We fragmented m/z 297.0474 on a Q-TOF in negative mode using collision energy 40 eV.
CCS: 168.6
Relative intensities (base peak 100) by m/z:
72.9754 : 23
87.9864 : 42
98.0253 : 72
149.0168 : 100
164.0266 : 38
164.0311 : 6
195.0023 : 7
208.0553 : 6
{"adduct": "[M-H]-", "neutral_mass": "298.0543", "precursor_ion": "C13H14ClN2O2S-", "fragments": "208.0553 C11H11ClNO-, 164.0266 C9H7ClN-, 149.0168 C9H6Cl-, 87.9864 C2H2NOS-, 72.9754 C2HOS-", "formula": "C13H15ClN2O2S", "rdbe": "7", "groups": "amide; thioether; benzene ring; aryl chloride", "smiles": "NC(=O)CSCC(=O)NC1CCc2cc(Cl)ccc21"}
